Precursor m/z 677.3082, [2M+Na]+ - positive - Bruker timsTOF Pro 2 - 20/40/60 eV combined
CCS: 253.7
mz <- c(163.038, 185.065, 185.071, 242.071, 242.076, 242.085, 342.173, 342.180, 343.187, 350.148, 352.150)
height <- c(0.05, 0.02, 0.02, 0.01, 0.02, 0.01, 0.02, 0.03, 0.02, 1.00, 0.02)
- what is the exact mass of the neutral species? 327.1583
- Empirical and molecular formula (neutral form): C18H21N3O3
- Main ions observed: 350.148 C18H21N3NaO3+
- Resolved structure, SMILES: COc1cc(C(=O)NCCC(=O)Nc2ccc(C)cn2)ccc1C
